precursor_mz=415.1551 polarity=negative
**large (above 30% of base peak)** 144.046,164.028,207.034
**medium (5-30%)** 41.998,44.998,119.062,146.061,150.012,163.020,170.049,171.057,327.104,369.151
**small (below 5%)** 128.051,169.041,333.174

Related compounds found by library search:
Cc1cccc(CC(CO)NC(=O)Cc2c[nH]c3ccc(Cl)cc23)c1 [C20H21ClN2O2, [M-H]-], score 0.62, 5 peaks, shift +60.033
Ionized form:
[M+HCOO]-
Give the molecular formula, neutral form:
C20H23ClN4O
Peak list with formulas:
369.151 C20H22ClN4O-; 327.104 C17H16ClN4O-; 207.034 C10H8ClN2O-; 171.057 C10H7N2O-; 164.028 C9H7ClN-; 150.012 C8H5ClN-; 119.062 C7H7N2-; 41.998 CNO-
Mass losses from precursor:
CH2O2 (formic acid from the adduct) to 369.151
Class-specific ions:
41.998 = cyanate
Can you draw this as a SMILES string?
CC(C)n1cc2c(n1)C(NC(=O)Cc1c[nH]c3cccc(Cl)c13)CCC2
MS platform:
Orbitrap ID-X
Energy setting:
NCE 60%
